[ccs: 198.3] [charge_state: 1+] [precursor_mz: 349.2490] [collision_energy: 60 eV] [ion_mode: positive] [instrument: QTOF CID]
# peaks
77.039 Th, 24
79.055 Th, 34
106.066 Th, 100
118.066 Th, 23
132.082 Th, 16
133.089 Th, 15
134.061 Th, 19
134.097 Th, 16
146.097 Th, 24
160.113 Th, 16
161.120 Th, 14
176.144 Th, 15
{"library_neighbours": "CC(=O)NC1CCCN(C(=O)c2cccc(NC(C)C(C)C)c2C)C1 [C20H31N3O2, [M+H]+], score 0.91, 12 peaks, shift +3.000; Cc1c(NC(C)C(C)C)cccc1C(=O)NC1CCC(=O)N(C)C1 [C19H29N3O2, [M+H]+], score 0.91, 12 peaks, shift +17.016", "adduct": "[M+H]+", "neutral_mass": "348.2413", "candidate_formulas": "C20H32N2O3 (+1.2 ppm), C18H34F2N2S (+1.9 ppm), C18H37O4P (-3.5 ppm), C20H32F4 (-6.6 ppm), C16H28N8O (+8.9 ppm); 16 CHNOPSFCl formulas within 10 ppm", "formula": "C20H32N2O3", "fragments": "160.113 C11H14N+, 146.097 C10H12N+, 134.097 C9H12N+, 134.061 C8H8NO+, 118.066 C8H8N+, 106.066 C7H8N+, 79.055 C6H7+, 77.039 C6H5+", "diagnostic_ions": "77.039 = phenyl", "groups": "amide; alcohol; aniline nitrogen; benzene ring", "smiles": "Cc1c(NC(C)C(C)C)cccc1C(=O)NCC(O)C1CCOCC1"}
